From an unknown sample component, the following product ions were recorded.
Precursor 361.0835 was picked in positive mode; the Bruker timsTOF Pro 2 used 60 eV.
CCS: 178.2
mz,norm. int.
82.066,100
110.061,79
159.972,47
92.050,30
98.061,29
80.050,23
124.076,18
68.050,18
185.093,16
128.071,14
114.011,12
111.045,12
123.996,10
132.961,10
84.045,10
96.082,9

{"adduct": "[M+H]+", "formula": "C14H18Cl2N4O3", "smiles": "CNC(=O)CC1CN(C(=O)NCc2c(Cl)cncc2Cl)CC1O"}
